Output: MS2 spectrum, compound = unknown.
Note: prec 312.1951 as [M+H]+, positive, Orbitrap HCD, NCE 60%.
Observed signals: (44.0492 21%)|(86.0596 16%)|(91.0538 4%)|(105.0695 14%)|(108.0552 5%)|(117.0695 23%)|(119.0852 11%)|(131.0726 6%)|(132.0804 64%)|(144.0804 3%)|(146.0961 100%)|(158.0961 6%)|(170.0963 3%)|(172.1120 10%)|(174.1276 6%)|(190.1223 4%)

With [M+H]+ as the ion type, we get M = 312.1951 - 1.0073 = 311.1878.
The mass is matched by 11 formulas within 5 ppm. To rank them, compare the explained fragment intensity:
C13H22FN7O +2.7 ppm, 99%
C20H25NO2 -2.3 ppm, 98%
C13H25N7S -4.5 ppm, 92%
Tie-break: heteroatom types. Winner C20H25NO2 (-2.3 ppm, RDBE 9); runner-up C13H22FN7O needs more element kinds.
Assigned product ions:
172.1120 C12H14N+, loss of C8H12O2
146.0961 C10H12N+, loss of C10H14O2
132.0804 C9H10N+, loss of C11H16O2
131.0726 C9H9N+, loss of C11H17O2
119.0852 C9H11+, loss of C11H15NO2
117.0695 C9H9+, loss of C11H17NO2
105.0695 C8H9+, loss of C12H17NO2
86.0596 C4H8NO+, loss of C16H18O
44.0492 C2H6N+, loss of C18H20O2
Fragmentation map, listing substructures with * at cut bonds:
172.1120 *CC(*)CN1CCc2ccccc2C1
146.0961 *CN1CCc2ccccc2C1
132.0804 *N1CCc2ccccc2C1
131.0726 *N1CCc2ccccc2C1
Identified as Cc1cccc(C)c1OCC(O)CN1CCc2ccccc2C1 (molecular formula C20H25NO2).
